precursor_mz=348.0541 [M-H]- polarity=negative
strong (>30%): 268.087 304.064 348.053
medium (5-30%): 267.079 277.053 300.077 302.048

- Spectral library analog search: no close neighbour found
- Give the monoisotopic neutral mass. 349.0618
- Formulas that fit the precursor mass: C11H16ClN5O4S (+0.6 ppm), C19H12ClN3O2 (-1.2 ppm), C11H14Cl2FN7O (-2.0 ppm), C20H7N5O2 (+4.0 ppm); 49 CHNOPSFCl formulas within 5 ppm
- Suggest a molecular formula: C19H12ClN3O2
- What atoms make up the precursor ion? C19H11ClN3O2-
- What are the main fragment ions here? 304.064 C18H11ClN3-; 302.048 C18H9ClN3-; 268.087 C18H10N3-; 267.079 C18H9N3-
- Can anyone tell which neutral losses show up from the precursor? CO2 (carbon dioxide) to 304.064, CH2O2 (formic acid (or H2O + CO)) to 302.048
- Count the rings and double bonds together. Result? 15
- Assigned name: Silmitasertib
- Top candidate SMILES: O=C(O)c1ccc2c(c1)nc(Nc1cccc(Cl)c1)c1ccncc12
- MS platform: Orbitrap ID-X
- Energy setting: NCE 45
